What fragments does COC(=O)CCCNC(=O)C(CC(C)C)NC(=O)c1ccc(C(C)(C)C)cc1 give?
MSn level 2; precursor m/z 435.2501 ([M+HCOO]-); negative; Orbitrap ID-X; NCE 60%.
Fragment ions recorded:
{"ions": [[41.9980,96,"CNO-"],[44.9976,580,"CHO2-"],[66.0342,21],[82.0654,110],[84.0447,999],[159.0552,28],[172.1119,122],[187.0989,40],[228.1742,49],[272.1638,238]]}
